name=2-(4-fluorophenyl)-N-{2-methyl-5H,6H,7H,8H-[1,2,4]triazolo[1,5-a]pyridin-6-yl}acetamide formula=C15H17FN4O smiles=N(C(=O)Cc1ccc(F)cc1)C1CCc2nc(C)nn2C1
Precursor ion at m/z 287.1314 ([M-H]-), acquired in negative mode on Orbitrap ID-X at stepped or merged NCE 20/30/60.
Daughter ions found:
mz:287.1307 int:1.000
mz:109.0454 int:0.646
mz:177.0774 int:0.138
mz:41.9981 int:0.074
mz:153.0351 int:0.032
mz:111.0246 int:0.023
mz:151.0985 int:0.021
